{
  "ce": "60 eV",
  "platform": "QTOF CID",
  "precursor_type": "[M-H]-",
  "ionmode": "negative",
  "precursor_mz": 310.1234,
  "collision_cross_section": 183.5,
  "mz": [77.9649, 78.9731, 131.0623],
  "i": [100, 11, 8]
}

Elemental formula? C14H21N3O3S
Which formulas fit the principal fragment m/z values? 131.0623 C8H7N2-; 78.9731 HNO2S-; 77.9649 NO2S-
Structure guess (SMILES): CCC(CC)C(=O)Nc1ccc2c(c1)N(S(N)(=O)=O)CC2
